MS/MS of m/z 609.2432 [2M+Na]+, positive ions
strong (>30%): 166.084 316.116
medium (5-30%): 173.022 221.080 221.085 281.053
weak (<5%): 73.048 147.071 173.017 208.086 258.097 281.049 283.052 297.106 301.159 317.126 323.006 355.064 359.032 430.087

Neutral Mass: 293.1263
Formula: C15H19NO5
Fragments: 316.116 C15H19NNaO5+, 221.085 C15H11NO+, 173.022 C8H6NaO3+, 166.084 C7H13NNaO2+
Smiles: COc1ccc(C(=O)N2CC(C(=O)O)CCC2C)c(O)c1
Instrument: Bruker timsTOF Pro 2
Collision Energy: 20/40/60 eV combined
Ccs: 235.8
